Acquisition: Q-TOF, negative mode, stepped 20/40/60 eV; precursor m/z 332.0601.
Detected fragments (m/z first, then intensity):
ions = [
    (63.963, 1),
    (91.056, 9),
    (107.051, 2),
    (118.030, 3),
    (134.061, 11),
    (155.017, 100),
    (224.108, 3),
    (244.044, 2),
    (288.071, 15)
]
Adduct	[M-H]-
Formula	C16H15NO5S
Smiles	C1CN(S(=O)(=O)c2ccc(C)cc2C(=O)O)c2ccccc2O1
